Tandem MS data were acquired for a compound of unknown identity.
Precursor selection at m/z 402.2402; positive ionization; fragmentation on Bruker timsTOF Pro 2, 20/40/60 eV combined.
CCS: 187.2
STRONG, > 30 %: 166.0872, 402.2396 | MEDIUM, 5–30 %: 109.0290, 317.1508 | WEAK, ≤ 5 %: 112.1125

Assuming [M+H]+, subtracting the adduct gives 402.2402 - 1.0073 = 401.2329 Da for the neutral.
formula_candidates=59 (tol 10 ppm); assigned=C22H31N3O4; error=+3.7 ppm; rdbe=9
How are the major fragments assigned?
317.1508 C17H21N2O4+, loss of piperidine (C5H11N)
166.0872 C9H12NO2+, loss of C13H20N2O2
112.1125 C7H14N+, loss of C15H18N2O4
109.0290 C6H5O2+, loss of C16H27N3O2
Which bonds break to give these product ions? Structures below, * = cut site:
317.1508 *CCN(CCN(C)C(=O)c1ccoc1C)C(=O)c1ccoc1C
166.0872 *CCN(C)C(=O)c1ccoc1C
112.1125 *CCN1CCCCC1
Conclusion: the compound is Cc1occc1C(=O)N(C)CCN(CCN1CCCCC1)C(=O)c1ccoc1C, formula C22H31N3O4.
